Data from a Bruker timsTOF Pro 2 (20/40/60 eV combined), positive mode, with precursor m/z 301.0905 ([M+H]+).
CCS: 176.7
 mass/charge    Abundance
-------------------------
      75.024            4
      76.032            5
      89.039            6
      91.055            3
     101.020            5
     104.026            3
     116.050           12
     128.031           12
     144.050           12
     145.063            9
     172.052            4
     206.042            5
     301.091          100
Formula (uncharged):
C15H10F2N4O
Main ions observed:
172.052 C9H6N3O+, 128.031 C6H4F2N+
Top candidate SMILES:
O=C(Nc1ccc(F)cc1F)c1cccc(-n2ccnn2)c1
